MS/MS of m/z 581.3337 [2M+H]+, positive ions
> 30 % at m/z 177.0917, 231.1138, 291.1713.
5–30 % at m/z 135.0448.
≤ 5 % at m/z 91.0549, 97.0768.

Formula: C16H22N2O3
Precursor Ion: C32H45N4O6+
Groups: amide, lactam, benzene ring
Smiles: C1CC(=O)NCCN1C(=O)c1ccc(COC(C)C)cc1
Instrument: Bruker timsTOF Pro 2
Collision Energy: 20/40/60 eV combined
Ccs: 229.7
